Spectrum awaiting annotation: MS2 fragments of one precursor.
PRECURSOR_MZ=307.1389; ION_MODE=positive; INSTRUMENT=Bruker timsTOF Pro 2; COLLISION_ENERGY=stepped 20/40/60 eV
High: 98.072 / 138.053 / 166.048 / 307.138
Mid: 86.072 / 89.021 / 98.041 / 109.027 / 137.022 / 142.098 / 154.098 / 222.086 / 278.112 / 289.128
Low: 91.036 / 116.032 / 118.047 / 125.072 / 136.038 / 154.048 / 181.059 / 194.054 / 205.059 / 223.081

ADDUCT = [M+H]+
FORMULA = C12H17F3N4O2
GROUPS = amide; secondary amine; pyrrolidine; trifluoromethyl
SMILES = CCc1nc(CCNC(=O)C2CNCC2C(F)(F)F)no1
